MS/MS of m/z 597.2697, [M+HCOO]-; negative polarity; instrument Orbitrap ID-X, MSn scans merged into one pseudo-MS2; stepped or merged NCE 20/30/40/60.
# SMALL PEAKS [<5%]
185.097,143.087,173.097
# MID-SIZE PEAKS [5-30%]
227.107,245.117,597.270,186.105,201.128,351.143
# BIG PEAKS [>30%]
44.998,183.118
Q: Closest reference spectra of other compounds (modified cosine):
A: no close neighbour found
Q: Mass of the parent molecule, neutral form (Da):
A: 552.2723
Q: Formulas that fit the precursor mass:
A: C32H40O8 (-1.5 ppm), C16H42FN10O6PS (-2.9 ppm), C17H40F3N10O3PS (+3.6 ppm); 175 CHNOPSFCl formulas within 5 ppm
Q: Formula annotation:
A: C32H40O8
Q: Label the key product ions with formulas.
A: 245.117 C15H17O3-; 227.107 C15H15O2-; 186.105 C13H14O-; 183.118 C14H15-; 44.998 CHO2-
Q: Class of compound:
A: Lipids and lipid-like molecules > Prenol lipids
Q: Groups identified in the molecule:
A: ester, lactone, alcohol
Q: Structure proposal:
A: C=C1C(=O)OC2C1CCC(C)(O)C13C=CC(C)(C21)C1(C3)C(=O)OC2C3C(C)=CCC3C(C)(O)CC(OC(C)=O)C21
Q: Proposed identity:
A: Handelin
Q: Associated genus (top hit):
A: Chrysanthemum
